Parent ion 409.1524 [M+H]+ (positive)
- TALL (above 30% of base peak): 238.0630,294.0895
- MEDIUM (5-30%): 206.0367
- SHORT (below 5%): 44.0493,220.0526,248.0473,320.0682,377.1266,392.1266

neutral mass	408.1452
formula	C20H25ClN2O5
fragments	377.1266 C19H22ClN2O4+; 294.0895 C15H17ClNO3+; 238.0630 C12H13ClNO2+; 206.0367 C11H9ClNO+
smiles	CCOC(=O)C1=C(COCCN)NC(C)=C(C(=O)OC)C1c1ccccc1Cl
name	Levamlodipine
instrument	Orbitrap ID-X
collision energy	15% (normalized)
